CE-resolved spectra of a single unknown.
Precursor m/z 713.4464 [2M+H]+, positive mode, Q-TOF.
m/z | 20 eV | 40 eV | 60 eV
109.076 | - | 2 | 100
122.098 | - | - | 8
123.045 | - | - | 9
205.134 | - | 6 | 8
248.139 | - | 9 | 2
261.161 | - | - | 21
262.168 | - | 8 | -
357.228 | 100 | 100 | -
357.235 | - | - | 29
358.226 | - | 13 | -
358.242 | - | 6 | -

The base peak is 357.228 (C20H29N4O2+) when the collision energy is low and 109.076 (C6H9N2+) when it is high.
1. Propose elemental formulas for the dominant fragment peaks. 357.228 C20H29N4O2+; 261.161 C15H21N2O2+; 109.076 C6H9N2+
2. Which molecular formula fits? C20H28N4O2
3. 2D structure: CCn1ccnc1CN(C(=O)c1oc(C)cc1C)C1CC12CCNCC2
